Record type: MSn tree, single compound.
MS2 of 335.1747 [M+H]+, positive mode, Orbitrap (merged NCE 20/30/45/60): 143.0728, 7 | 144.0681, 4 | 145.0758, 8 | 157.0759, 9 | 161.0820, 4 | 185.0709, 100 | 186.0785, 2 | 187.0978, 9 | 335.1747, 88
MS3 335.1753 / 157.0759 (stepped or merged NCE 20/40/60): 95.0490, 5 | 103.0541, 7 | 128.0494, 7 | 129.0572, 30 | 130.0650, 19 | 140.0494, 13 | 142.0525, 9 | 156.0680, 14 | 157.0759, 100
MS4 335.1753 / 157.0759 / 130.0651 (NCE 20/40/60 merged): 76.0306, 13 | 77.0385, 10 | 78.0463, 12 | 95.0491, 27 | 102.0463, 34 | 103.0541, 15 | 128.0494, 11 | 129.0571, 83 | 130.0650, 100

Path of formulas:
C21H23N2O2+, minus C11H14O2 gives C10H9N2+, minus CHN gives C9H8N+
Question: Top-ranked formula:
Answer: C21H22N2O2
Question: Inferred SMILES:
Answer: c1ccc(NC(=O)COc2cc(C)ccc2C(C)C)c2cccnc12
